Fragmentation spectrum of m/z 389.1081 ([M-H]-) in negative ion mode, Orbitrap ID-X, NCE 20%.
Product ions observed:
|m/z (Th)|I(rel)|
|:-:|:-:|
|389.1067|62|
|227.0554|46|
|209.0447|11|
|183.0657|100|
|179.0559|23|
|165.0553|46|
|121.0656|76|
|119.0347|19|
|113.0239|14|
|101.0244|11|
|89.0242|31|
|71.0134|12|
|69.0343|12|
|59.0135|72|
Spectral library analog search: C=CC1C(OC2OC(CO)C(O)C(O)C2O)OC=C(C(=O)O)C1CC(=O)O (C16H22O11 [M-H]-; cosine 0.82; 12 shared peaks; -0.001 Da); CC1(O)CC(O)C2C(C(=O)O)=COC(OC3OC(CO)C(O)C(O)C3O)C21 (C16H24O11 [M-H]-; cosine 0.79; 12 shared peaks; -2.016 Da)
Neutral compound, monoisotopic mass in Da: 390.1162
Which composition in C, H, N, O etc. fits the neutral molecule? C16H22O11
Peak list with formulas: 183.0657 C9H11O4-, 121.0656 C8H9O-, 59.0135 C2H3O2-
Which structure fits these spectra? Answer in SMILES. CC1OC(=O)CC2C(C(=O)O)=COC(OC3OC(CO)C(O)C(O)C3O)C12
